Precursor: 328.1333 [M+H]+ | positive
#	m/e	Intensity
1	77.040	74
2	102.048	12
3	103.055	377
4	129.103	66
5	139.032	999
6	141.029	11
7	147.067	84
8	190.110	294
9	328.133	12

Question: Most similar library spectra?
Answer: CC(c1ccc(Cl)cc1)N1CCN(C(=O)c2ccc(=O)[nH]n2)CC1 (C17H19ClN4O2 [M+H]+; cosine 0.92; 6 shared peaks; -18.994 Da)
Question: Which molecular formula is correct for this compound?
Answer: C17H18ClN5
Question: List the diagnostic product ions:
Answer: 77.040 = phenyl
Question: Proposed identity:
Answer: 3-{4-[1-(4-chlorophenyl)ethyl]piperazin-1-yl}pyrazine-2-carbonitrile
Question: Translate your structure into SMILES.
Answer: CC(c1ccc(Cl)cc1)N1CCN(c2nccnc2C#N)CC1
Question: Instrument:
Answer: Bruker timsTOF Pro 2
Question: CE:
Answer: stepped 20/40/60 eV
Question: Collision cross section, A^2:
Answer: 181.1
